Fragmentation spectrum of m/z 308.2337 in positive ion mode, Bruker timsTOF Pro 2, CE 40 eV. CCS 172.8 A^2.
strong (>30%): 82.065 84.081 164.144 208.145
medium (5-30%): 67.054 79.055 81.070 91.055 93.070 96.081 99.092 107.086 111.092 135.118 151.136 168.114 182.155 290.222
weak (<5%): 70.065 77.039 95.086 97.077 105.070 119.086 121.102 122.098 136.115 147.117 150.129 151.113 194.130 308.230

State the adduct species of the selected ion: [M+H]+. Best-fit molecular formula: C17H29N3O2. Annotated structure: C1CCC(O)C(C2CCCN2CC(=O)N(CC)CCC#N)C1.
